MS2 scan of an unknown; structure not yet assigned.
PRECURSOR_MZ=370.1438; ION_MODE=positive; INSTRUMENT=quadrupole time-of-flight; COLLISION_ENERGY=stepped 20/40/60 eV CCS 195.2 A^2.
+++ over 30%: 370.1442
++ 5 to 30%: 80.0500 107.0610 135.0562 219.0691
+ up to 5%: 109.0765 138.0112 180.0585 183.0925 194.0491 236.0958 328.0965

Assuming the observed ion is [M+H]+, M is 370.1438 - 1.0073 = 369.1365 Da.
Taking C19H20ClN5O from the 87 candidates at 10 ppm (+2.4 ppm error, RDBE 12).
Sub-formulas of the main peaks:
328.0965 C16H15ClN5O+, loss of propene (C3H6)
219.0691 C12H12ClN2+, loss of C7H9N3O
194.0491 C9H9ClN3+, loss of C10H12N2O
135.0562 C7H7N2O+, loss of C12H14ClN3
107.0610 C6H7N2+, loss of C13H14ClN3O
Substructures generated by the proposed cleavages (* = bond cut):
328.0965 *c1n[nH]cc1C(=O)Nc1cnn(-c2ccc(Cl)cc2)c1C(C)C
219.0691 *c1cnn(-c2ccc(Cl)cc2)c1C(C)C
194.0491 *Nc1cnn(-c2ccc(Cl)cc2)c1*
135.0562 *C(=O)c1c[nH]nc1C1CC1
The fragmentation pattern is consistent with CC(C)c1c(NC(=O)c2c[nH]nc2C2CC2)cnn1-c1ccc(Cl)cc1, formula C19H20ClN5O.
